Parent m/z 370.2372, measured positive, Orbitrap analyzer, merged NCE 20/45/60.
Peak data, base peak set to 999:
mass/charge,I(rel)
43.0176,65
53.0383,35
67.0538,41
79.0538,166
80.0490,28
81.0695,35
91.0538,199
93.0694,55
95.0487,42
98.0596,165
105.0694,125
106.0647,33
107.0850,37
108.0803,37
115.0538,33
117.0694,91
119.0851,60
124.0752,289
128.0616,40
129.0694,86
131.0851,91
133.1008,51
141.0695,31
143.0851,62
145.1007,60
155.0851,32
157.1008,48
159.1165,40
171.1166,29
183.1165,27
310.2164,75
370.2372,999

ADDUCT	[M+H]+
FORMULA	C23H31NO3
NAME	Norgestimate
SMILES	C#CC1(OC(C)=O)CCC2C3CCC4=CC(=NO)CCC4C3CCC21CC
